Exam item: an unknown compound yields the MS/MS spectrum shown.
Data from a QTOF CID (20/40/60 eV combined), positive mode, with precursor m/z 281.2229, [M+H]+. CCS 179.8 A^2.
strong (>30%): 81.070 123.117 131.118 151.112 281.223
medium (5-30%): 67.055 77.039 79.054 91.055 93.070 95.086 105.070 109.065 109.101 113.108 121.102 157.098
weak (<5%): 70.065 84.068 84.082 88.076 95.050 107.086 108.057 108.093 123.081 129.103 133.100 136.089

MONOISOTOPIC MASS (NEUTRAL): 280.2151. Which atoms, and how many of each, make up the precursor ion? C16H29N2O2+. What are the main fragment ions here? 151.112 C10H15O+, 131.118 C6H15N2O+, 123.117 C9H15+, 113.108 C6H13N2+, 109.065 C7H9O+, 95.086 C7H11+, 81.070 C6H9+, 79.054 C6H7+. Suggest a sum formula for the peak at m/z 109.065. C7H9O+. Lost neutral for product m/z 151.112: C6H14N2O. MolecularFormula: C16H28N2O2. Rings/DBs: 4. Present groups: amide; alcohol; tertiary amine; piperazine. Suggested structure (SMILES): CC(C)=CC1C(C(=O)N2CCN(CCO)CC2)C1(C)C.
